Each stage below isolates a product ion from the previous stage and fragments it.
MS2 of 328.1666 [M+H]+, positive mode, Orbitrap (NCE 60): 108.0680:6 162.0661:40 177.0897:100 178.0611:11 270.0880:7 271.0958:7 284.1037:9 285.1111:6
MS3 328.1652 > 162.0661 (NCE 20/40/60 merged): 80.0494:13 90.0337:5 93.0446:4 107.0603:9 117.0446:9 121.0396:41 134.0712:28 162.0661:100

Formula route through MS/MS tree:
C18H22N3O3+ -(C10H14O2)-> C8H8N3O+
1. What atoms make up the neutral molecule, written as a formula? C18H21N3O3
2. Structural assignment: CCCOc1cccc(Oc2cc3c(cc2N)n(C)c(=O)n3C)c1
